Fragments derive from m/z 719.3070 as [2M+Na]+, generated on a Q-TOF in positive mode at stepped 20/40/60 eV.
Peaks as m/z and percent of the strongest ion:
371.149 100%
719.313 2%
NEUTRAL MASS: 348.1586
FORMULA: C20H20N4O2
